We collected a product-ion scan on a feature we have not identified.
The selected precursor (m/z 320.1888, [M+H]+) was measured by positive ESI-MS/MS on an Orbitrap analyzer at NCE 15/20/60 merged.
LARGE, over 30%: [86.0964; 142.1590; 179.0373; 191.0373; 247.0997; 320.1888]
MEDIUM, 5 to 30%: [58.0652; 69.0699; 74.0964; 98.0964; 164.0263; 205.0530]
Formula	C18H26ClN3
Smiles	CCN(CC)CCCC(C)Nc1ccnc2cc(Cl)ccc12
Name	Chloroquine
